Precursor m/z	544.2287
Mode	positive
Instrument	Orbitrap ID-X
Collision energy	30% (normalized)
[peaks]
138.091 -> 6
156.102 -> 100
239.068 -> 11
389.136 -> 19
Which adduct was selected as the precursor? [M+H]+
Formula: C28H31F6NO3
Which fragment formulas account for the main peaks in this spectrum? 389.136 C22H20F3O3+; 239.068 C13H10F3O+; 156.102 C8H14NO2+; 138.091 C8H12NO+
What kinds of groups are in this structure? carboxylic acid, tertiary amine, benzene ring, piperidine, pyrrolidine, trifluoromethyl
Can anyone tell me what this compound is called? Autotaxin modulator 1
Please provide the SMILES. CC(c1ccc2ccc(OC3CCC(C(F)(F)F)CC3)c(C(F)(F)F)c2c1)N1C2CCC1CC(C(=O)O)C2
